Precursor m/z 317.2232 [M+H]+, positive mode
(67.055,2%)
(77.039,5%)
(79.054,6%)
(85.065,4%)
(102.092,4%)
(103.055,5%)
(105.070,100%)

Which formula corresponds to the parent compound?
C19H28N2O2
Which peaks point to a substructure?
77.039 = phenyl
Compound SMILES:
CC(c1ccccc1)N(CC1CCC1)C(=O)NC1CCOCC1
MS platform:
Bruker timsTOF Pro 2
CE:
40 eV
Collision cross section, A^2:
176.4
